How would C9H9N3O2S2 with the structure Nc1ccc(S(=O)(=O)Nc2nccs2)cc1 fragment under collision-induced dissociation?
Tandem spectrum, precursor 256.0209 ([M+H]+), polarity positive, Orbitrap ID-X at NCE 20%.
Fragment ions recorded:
92.0495	8	C6H6N+
101.0168	5	C3H5N2S+
108.0444	12
156.0113	100	C6H6NO2S+
256.0208	17	C9H10N3O2S2+
